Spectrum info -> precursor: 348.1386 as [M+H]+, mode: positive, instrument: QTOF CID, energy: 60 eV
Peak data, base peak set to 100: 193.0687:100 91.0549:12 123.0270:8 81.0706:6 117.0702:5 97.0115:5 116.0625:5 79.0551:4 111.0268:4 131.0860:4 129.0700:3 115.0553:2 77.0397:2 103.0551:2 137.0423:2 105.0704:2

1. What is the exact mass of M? 347.1304
2. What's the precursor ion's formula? C17H22N3O3S+
3. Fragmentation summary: 193.0687 C11H13OS+, 123.0270 C7H7S+, 111.0268 C6H7S+, 97.0115 C5H5S+, 81.0706 C6H9+
4. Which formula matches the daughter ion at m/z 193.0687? C11H13OS+
5. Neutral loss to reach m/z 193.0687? C6H9N3O2
6. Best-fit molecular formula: C17H21N3O3S
7. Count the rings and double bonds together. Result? 9
8. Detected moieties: amide, morpholine, thiophene
9. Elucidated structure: n1conc1C1COCCN1C(=O)c1csc(C2CCCCC2)c1
